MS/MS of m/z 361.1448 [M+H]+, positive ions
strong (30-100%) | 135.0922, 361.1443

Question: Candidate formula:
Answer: C16H20N6O2S
Question: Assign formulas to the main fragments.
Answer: 135.0922 C8H11N2+
Question: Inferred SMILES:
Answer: O=S(=O)(NCc1cn2c(n1)CCCC2)c1cnc2c(c1)c(C)nn2C
Question: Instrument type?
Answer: Bruker timsTOF Pro 2
Question: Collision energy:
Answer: 20 eV
Question: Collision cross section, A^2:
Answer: 192.3
